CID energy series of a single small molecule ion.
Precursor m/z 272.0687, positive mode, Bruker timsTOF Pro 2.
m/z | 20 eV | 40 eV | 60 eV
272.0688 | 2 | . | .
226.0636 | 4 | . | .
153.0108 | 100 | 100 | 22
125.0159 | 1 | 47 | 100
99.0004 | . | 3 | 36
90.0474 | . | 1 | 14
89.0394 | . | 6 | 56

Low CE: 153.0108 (C8H6ClO+) most intense. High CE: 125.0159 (C7H6Cl+) most intense.
- Ion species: [M+H]+
- Elemental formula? C12H14ClNO4
- Identified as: 3-[(2-chloro-4-methylphenyl)formamido]-2-hydroxy-2-methylpropanoic acid
- Connectivity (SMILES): OC(=O)C(C)(O)CNC(=O)c1ccc(C)cc1Cl
